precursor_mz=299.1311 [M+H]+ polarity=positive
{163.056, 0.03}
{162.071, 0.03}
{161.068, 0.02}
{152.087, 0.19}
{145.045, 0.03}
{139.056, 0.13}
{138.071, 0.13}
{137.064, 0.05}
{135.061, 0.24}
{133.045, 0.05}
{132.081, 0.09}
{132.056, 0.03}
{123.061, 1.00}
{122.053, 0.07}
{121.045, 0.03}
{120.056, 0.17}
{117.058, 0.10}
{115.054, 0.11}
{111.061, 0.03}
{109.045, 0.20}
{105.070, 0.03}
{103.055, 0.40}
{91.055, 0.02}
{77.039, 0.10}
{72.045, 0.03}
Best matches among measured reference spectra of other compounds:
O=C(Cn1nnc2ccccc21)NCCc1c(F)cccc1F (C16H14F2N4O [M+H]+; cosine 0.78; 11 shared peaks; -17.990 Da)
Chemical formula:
C16H15FN4O
Fragment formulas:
123.061 C8H8F+; 109.045 C7H6F+; 103.055 C8H7+
Detected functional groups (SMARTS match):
amide, benzene ring, aryl fluoride
Tentative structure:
O=C(Cn1nnc2ccccc21)NCCc1cccc(F)c1
Instrument:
Bruker timsTOF Pro 2
Which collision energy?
40 eV
Collision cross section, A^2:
164.2
